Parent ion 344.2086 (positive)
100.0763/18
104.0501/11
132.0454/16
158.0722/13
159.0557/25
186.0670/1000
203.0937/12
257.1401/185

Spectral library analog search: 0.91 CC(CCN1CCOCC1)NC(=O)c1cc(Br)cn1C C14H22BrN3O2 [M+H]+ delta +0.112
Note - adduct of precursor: [M+H]+
Top-ranked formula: C18H25N5O2
Fragment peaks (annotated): 257.1401 C14H17N4O+; 186.0670 C10H8N3O+
Neutral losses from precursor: C4H9NO (morpholine) to 257.1401
Groups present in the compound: amide, tertiary amine, benzene ring, morpholine
Tentative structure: Cc1cc(-n2cncn2)ccc1C(=O)NC(C)CCN1CCOCC1
Name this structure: 2-methyl-N-[4-(morpholin-4-yl)butan-2-yl]-4-(1H-1,2,4-triazol-1-yl)benzamide
Instrument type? Bruker timsTOF Pro 2
CE: 40 eV
CCS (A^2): 189.0
